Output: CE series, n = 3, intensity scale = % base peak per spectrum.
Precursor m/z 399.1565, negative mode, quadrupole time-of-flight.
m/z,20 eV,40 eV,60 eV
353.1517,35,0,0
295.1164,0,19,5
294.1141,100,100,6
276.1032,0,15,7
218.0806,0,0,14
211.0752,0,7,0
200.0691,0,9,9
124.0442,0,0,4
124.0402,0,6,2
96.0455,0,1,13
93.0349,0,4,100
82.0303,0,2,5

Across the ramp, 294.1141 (C18H16NO3-) is the base peak at the low end and 93.0349 (C6H5O-) at the high end.
- Anyone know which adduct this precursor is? [M+HCOO]-
- Formula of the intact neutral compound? C20H22N2O4
- Top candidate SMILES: NC(=O)CC1(O)CCCN(C(=O)c2cccc(Oc3ccccc3)c2)C1
